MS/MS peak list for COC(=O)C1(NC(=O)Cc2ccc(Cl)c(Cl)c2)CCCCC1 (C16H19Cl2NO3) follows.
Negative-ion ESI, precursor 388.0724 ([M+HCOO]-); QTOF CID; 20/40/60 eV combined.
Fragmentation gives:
tall (above 30% of base peak) at m/z 158.977, 342.068.
medium (5-30%) at m/z 158.984, 266.048, 266.054, 310.038, 310.045.
short (below 5%) at m/z 330.061.
CCS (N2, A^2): 186.8
